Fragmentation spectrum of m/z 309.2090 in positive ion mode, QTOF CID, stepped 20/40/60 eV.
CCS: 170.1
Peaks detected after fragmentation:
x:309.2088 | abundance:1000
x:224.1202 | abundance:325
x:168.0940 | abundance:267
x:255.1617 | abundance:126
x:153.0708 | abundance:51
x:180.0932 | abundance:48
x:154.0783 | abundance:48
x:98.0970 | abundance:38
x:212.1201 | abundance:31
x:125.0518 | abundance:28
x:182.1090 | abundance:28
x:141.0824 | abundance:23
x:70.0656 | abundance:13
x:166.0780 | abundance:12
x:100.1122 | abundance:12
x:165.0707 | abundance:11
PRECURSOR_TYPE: [M+H]+
Monoisotopic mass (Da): 308.2012
Precursor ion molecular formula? C16H26FN4O+
Note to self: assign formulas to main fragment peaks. 255.1617 C12H20FN4O+; 224.1202 C11H15FN3O+; 180.0932 C9H11FN3+; 168.0940 C8H11FN3+; 154.0783 C7H9FN3+
Identify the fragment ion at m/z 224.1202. C11H15FN3O+
Which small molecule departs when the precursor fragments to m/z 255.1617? C4H6
Elemental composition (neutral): C16H25FN4O
What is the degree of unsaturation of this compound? 6
Can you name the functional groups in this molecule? tertiary amine, aniline nitrogen, morpholine, pyrimidine, aryl fluoride
Output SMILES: CCc1ncnc(N2CCOC(CN(C)CC3CC3)C2)c1F
